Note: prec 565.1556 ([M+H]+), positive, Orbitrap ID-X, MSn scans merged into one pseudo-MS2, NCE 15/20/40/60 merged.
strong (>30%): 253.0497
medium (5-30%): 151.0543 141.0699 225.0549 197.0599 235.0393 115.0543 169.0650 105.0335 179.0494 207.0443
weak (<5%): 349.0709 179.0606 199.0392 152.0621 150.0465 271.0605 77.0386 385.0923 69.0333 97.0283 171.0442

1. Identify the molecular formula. C26H28O14
2. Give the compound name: Lucidin-3-O-primveroside
3. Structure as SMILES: O=C1c2ccccc2C(=O)c2c1cc(OC1OC(COC3OCC(O)C(O)C3O)C(O)C(O)C1O)c(CO)c2O
4. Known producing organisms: Rubia tinctorum, Rubia yunnanensis, Rubia wallichiana, among others
